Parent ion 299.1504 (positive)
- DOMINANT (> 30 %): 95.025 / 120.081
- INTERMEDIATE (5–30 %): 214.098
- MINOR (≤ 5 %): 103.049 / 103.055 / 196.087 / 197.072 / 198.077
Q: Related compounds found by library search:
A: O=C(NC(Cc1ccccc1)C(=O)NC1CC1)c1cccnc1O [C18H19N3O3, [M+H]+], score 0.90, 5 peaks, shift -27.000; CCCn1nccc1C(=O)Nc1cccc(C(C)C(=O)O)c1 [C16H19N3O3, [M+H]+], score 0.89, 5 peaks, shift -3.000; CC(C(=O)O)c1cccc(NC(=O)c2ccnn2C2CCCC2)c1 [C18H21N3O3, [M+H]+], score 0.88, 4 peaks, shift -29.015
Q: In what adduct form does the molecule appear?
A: [M+H]+
Q: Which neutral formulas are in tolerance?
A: C16H18N4O2 (+0.5 ppm), C15H23ClN2O2 (-5.6 ppm), C9H23FN6S2 (+7.2 ppm), C9H23N4O5P (+8.4 ppm), C12H24ClFN2O3 (-9.5 ppm); 29 CHNOPSFCl formulas within 10 ppm
Q: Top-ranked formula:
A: C16H18N4O2
Q: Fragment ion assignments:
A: 214.098 C12H12N3O+, 120.081 C8H10N+, 95.025 C4H3N2O+
Q: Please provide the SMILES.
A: O=C(NC(Cc1ccccc1)C(=O)NC1CC1)c1cc[nH]n1
Q: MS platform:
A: Bruker timsTOF Pro 2
Q: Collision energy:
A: 40 eV
Q: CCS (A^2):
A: 246.3
